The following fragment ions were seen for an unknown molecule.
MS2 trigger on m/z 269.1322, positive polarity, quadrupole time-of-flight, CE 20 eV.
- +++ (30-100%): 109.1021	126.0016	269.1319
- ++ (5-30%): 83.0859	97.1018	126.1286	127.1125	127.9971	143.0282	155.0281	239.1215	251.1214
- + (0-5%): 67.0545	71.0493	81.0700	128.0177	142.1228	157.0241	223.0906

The [M+H]+ assignment implies a neutral mass of 269.1322 - 1.0073 = 268.1249 Da.
Mass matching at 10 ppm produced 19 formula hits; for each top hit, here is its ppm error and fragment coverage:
C13H20N2O2S +1.4 ppm, 92%
C11H22FO4P +3.5 ppm, 50%
C8H21ClN6S +4.6 ppm, 82%
C10H18F2N2O4 +5.4 ppm, 46%
Alternative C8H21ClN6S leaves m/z 127.1125 unexplained; C13H20N2O2S annotates it as C8H15O+.
Assigned: C13H20N2O2S; ppm error +1.4; rings + double bonds 5.
Explained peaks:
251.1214 C13H19N2OS+, loss of water (H2O)
155.0281 C6H7N2OS+, loss of C7H14O
143.0282 C5H7N2OS+, loss of C8H14O
127.1125 C8H15O+, loss of C5H6N2OS
126.1286 C8H16N+, loss of C5H5NO2S
126.0016 C5H4NOS+, loss of C8H17NO
109.1021 C8H13+, loss of C5H8N2O2S
Pretty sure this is Cc1nscc1C(=O)NCC1CCOC1C(C)C - formula checks out as C13H20N2O2S.
Note: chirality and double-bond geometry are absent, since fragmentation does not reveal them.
